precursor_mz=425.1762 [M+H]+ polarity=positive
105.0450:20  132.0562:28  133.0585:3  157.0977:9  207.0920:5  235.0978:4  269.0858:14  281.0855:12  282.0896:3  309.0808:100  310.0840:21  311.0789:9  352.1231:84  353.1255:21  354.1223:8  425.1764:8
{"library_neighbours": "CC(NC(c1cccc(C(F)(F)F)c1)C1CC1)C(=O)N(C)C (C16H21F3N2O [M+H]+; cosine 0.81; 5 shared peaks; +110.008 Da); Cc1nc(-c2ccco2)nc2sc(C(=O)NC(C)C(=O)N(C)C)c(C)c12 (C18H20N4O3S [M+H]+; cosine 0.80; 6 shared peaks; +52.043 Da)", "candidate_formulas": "C19H31Cl2FN2O3 (-1.5 ppm), C21H24N6O2S (+1.8 ppm), C28H24O4 (+3.5 ppm); 180 CHNOPSFCl formulas within 10 ppm", "formula": "C21H24N6O2S", "fragments": "352.1231 C18H18N5OS+, 309.0808 C16H13N4OS+, 281.0855 C15H13N4S+, 269.0858 C14H13N4S+, 157.0977 C7H13N2O2+", "smiles": "S(CC(=O)NC(C)C(=O)N(C)C)c1nnc(-c2ccncc2)n1-c1ccccc1C", "instrument": "Bruker timsTOF Pro 2", "collision_energy": "40 eV", "ccs": "201.2"}
